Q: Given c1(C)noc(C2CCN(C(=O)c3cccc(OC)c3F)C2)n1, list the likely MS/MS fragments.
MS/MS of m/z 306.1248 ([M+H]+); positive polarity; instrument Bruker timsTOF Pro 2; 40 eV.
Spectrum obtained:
[77.0396, 58; 95.0299, 87; 110.0171, 89; 125.0406, 228; 153.0356, 999]
Ion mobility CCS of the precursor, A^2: 168.4
